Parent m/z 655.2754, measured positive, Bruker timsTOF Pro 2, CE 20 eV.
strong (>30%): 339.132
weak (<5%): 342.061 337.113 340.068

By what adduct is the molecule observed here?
[2M+Na]+
Formula:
C17H20N2O4
